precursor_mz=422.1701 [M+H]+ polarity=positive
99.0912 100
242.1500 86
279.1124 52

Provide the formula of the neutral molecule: C18H24ClN7O3. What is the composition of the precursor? C18H25ClN7O3+. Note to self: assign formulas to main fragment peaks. 279.1124 C12H16ClN6+; 242.1500 C11H20N3O3+; 99.0912 C5H11N2+. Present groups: ester, tertiary amine, urea, benzene ring, piperazine, aryl chloride. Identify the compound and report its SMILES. CCOC(=O)CCNC(=O)N1CCN(Cc2nnnn2-c2ccc(Cl)cc2)CC1. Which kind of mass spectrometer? Orbitrap ID-X. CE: NCE 20.
